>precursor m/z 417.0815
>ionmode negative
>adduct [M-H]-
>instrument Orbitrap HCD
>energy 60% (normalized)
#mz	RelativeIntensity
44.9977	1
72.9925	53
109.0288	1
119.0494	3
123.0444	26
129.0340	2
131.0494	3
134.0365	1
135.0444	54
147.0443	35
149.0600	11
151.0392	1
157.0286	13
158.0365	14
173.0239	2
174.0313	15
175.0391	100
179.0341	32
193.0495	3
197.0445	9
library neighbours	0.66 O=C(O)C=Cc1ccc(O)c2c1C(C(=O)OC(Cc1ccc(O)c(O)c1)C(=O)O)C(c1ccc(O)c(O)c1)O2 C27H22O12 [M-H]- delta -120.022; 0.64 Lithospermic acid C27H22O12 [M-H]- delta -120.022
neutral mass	418.0900
formula	C20H18O10
fragments	179.0341 C9H7O4-, 175.0391 C10H7O3-, 147.0443 C9H7O2-, 135.0444 C8H7O2-, 72.9925 C2HO3-
diagnostic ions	179.0341 = caffeate
rdbe	12
np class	Shikimates and Phenylpropanoids > Phenylpropanoids (C6-C3) > Cinnamic acids and derivatives
smiles	O=C(O)Cc1c(C=CC(=O)OC(Cc2ccc(O)c(O)c2)C(=O)O)ccc(O)c1O
name	Salvianolic acid D
main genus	Salvia
